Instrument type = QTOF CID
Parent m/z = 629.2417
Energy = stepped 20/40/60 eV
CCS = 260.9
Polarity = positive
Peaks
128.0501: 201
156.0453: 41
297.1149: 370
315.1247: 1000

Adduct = [2M+H]+
Formula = C19H14N4O
Fragments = 315.1247 C19H15N4O+; 297.1149 C19H13N4+; 156.0453 C10H6NO+; 128.0501 C9H6N+
Smiles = O=C(Nc1cccc(-c2ccn[nH]2)c1)c1ccc2ccccc2n1
